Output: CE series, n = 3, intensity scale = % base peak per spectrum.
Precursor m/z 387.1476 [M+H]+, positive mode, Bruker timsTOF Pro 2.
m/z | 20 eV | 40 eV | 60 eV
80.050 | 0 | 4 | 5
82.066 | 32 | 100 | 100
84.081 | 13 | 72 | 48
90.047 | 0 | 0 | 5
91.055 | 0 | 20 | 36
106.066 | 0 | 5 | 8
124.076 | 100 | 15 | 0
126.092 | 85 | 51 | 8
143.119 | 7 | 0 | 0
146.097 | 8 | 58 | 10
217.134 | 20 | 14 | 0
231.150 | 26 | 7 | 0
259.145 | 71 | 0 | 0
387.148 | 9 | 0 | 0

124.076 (C7H10NO+) is most intense at low collision energy but is overtaken by 82.066 (C5H8N+) at high collision energy.
Formula: C21H23ClN2O3. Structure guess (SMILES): Clc1ccc(OC(C(=O)NC2CCN(C(C)=O)CC2)c2ccccc2)cc1.
